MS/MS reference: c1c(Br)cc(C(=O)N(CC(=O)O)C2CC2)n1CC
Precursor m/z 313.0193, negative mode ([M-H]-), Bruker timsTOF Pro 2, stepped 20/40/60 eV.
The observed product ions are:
#	m/z	norm. int.	label
1	78.918	0.59	Br-
2	96.044	0.06	C5H6NO-
3	143.945	1.00	C4H3BrN-
4	200.967	0.14	C6H6BrN2O-
5	228.997	0.17	C8H10BrN2O-
6	240.998	0.21	C9H10BrN2O-
7	269.029	0.34	C11H14BrN2O-
8	313.018	0.40	C12H14BrN2O3-
Ion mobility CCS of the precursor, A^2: 249.1
